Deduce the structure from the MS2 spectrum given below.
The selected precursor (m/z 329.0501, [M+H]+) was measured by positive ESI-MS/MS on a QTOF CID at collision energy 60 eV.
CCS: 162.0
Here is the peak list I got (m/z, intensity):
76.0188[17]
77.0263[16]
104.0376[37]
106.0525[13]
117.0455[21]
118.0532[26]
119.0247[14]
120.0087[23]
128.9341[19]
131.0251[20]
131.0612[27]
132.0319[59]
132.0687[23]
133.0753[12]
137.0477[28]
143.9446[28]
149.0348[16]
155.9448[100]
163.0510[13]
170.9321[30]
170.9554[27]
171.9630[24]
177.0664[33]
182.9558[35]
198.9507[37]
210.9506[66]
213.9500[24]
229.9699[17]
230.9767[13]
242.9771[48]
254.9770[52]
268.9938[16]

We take [M+H]+, so the intact neutral weighs 329.0501 - 1.0073 = 328.0428 Da.
Allowing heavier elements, C13H17BrN2O3 fits at +1.7 ppm (RDBE 6).
Top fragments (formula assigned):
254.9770 C9H8BrN2O2+, loss of C4H10O
242.9771 C8H8BrN2O2+, loss of C5H10O
210.9506 C7H4BrN2O+, loss of C6H14O2
198.9507 C6H4BrN2O+, loss of C7H14O2
155.9448 C5H3BrN+, loss of C8H15NO3
132.0319 C7H4N2O+, loss of C6H14BrO2
104.0376 C6H4N2+, loss of C7H14BrO3
These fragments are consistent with methyl 3-bromo-2-(2-methyl-1,4-oxazepan-4-yl)pyridine-4-carboxylate, C13H17BrN2O3 (COC(=O)c1ccnc(N2CCCOC(C)C2)c1Br).
